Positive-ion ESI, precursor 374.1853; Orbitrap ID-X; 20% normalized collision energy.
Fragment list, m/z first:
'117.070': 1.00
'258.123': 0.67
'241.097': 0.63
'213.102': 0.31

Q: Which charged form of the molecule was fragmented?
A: [M+H]+
Q: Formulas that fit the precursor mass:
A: C18H24ClN7 (-0.4 ppm), C16H20FN9O (+1.4 ppm), C23H23N3O2 (-2.7 ppm); 33 CHNOPSFCl formulas within 5 ppm
Q: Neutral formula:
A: C23H23N3O2
Q: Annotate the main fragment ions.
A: 258.123 C14H16N3O2+; 241.097 C14H13N2O2+; 117.070 C9H9+
Q: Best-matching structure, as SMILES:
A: C12=Nc3ccccc3N(CC(=O)NC3CCc4ccccc43)C(=O)C1CCC2
